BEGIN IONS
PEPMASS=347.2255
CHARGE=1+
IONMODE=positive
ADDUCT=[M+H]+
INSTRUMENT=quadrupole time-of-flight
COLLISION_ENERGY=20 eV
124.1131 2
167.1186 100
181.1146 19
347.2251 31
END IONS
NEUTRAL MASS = 346.2169
FORMULA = C19H27FN4O
PRECURSOR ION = C19H28FN4O+
RDBE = 8
SMILES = O=C(NC1CCN(C2CC2)CC1)N1CCN(c2ccccc2F)CC1
